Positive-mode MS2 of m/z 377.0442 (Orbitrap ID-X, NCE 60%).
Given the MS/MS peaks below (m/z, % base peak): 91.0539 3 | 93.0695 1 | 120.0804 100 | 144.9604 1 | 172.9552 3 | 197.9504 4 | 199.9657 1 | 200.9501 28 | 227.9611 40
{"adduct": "[M+H]+", "formula": "C18H14Cl2N2O3", "groups": "amide, imide, benzene ring, aryl chloride", "smiles": "CC(=O)N(CN1C(=O)c2cc(Cl)c(Cl)cc2C1=O)c1ccccc1C"}
